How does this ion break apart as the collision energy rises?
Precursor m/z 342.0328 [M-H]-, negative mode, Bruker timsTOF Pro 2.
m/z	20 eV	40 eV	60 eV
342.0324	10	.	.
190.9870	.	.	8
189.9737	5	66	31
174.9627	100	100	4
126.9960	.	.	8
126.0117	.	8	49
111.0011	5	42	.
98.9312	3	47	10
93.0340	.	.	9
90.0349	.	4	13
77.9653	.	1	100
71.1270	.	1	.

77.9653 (NO2S-) becomes the base peak at high energy, while 174.9627 (C6H4ClO2S-) holds that role at low energy.
Q: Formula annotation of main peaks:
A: 189.9737 C6H5ClNO2S-, 174.9627 C6H4ClO2S-, 111.0011 C6H4Cl-, 90.0349 C6H4N-, 77.9653 NO2S-
Q: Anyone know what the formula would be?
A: C13H14ClN3O4S
Q: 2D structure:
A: Cc1c(C(NS(=O)(=O)c2ccccc2Cl)C(=O)O)cnn1C
